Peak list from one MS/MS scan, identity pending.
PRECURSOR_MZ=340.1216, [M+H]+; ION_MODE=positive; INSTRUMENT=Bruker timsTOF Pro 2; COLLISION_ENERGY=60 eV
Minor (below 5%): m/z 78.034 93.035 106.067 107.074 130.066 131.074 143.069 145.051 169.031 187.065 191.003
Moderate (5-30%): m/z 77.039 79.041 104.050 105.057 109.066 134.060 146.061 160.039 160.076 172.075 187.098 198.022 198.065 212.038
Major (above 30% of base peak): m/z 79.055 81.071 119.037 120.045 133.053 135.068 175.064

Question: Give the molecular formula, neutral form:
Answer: C16H21NO5S
Question: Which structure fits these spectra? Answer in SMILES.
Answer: CC1(C)CCC(C(=O)N2CCOc3ccc(S(C)(=O)=O)cc32)O1
